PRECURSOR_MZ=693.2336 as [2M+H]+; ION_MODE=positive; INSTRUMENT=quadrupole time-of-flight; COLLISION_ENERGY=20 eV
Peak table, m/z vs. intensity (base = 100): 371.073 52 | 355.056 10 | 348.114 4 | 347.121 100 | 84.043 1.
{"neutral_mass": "346.1129", "formula": "C18H16F2N2O3", "smiles": "O=C1CCC(C(=O)Nc2ccc(OCc3cccc(F)c3)c(F)c2)N1"}
